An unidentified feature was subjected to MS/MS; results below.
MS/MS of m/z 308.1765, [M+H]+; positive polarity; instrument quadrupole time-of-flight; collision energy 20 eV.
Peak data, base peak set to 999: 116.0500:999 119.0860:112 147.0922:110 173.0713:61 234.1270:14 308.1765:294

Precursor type [M+H]+; M(neutral) = 308.1765 - 1.0073 = 307.1692 Da.
Candidates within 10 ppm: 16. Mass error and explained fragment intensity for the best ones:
C16H22FN3O2 -1.2 ppm, 99%
C19H21N3O +2.5 ppm, 99%
C17H26NO2P -2.9 ppm, 86%
C12H18FN9 +7.5 ppm, 94%
C16H25N3OS -8.5 ppm, 99%
Tie-break: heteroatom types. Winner C19H21N3O (+2.5 ppm, RDBE 11); runner-up C16H22FN3O2 needs more element kinds.
Can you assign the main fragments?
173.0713 C10H9N2O+, loss of C9H13N
147.0922 C9H11N2+, loss of C10H11NO
119.0860 C9H11+, loss of C10H11N3O
116.0500 C8H6N+, loss of C11H16N2O
Hit: 3-[(3-cyanophenyl)methyl]-3-methyl-1-[2-(3-methylphenyl)ethyl]urea, C19H21N3O, Cc1cccc(CCNC(=O)N(C)Cc2cccc(C#N)c2)c1
